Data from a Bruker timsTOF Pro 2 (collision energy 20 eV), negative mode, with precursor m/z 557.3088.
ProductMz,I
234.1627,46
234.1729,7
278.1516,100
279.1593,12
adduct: [2M-H]-
neutral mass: 279.1583
formula: C14H21N3O3
fragments: 278.1516 C14H20N3O3-; 234.1627 C13H20N3O-
smiles: Cn1nccc1C(NC(=O)C1CC1C(C)(C)C)C(=O)O
